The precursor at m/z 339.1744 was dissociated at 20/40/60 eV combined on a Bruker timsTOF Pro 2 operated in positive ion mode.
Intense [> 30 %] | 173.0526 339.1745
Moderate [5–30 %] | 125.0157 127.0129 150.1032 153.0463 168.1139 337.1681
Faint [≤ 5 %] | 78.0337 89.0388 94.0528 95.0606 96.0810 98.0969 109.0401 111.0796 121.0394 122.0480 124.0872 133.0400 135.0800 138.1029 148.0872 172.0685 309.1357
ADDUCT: [M+H]+
CANDIDATE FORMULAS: C15H20F2N6O (+1.4 ppm), C10H23FN8O2S (+6.7 ppm), C16H25F3O4 (-10.0 ppm); 44 CHNOPSFCl formulas within 10 ppm
FORMULA: C15H20F2N6O
FRAGMENTS: 173.0526 C7H7F2N2O+, 153.0463 C7H6FN2O+, 109.0401 C5H5N2O+
SMILES: n1c(CC)nn2c1CCC(NC(=O)c1cn(CC(F)F)nc1C)C2
